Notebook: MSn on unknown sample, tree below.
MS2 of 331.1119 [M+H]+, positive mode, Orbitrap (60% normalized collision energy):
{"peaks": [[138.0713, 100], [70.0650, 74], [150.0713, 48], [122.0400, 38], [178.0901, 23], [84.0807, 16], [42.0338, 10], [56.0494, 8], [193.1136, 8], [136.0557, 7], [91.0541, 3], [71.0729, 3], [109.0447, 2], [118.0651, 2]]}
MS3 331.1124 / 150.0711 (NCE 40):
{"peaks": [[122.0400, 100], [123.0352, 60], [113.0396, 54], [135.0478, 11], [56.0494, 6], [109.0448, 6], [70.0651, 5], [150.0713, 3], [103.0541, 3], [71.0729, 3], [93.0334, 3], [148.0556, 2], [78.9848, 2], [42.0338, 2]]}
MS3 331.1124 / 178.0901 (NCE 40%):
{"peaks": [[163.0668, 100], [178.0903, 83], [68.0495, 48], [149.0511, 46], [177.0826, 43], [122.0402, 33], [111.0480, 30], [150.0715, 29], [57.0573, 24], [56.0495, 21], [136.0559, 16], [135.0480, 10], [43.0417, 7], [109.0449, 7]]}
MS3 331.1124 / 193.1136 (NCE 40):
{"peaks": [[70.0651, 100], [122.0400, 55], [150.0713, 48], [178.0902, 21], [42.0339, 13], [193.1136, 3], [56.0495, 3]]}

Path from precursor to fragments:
C14H20FN2O4S+, minus C5H11NO4S gives C9H9FN+
C14H20FN2O4S+, minus C7H4FNO2 gives C7H16NO2S+
C14H20FN2O4S+, minus C3H6O4S gives C11H14FN2+
Q: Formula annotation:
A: C14H19FN2O4S
Q: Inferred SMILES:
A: O=C(O)CS(=O)(=O)CCN1CCN(c2ccc(F)cc2)CC1
